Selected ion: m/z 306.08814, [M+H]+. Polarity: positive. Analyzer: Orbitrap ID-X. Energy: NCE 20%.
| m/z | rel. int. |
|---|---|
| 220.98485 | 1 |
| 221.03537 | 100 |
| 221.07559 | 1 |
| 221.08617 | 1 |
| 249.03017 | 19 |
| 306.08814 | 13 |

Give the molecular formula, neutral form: C12H14F3N3OS
Major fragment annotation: 249.03017 C9H8F3N2OS+, 221.03537 C8H8F3N2S+
RDBE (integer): 6
Predicted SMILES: O=C(NC1CC1)C1CCCN1c1ncc(C(F)(F)F)s1
